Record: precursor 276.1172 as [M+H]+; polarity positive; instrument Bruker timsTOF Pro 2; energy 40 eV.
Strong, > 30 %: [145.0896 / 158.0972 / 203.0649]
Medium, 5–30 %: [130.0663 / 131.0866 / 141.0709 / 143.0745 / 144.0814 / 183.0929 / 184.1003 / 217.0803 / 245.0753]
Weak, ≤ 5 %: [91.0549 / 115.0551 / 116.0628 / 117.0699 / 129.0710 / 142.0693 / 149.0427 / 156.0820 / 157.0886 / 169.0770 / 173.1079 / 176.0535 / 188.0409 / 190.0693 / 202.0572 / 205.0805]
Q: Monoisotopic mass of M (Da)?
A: 275.1092
Q: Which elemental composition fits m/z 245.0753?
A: C13H13N2OS+
Q: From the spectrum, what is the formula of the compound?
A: C14H17N3OS
Q: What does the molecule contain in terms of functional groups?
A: amide, thioether, benzene ring, imidazole
Q: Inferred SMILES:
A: CNC(=O)CSc1nccn1-c1cc(C)cc(C)c1
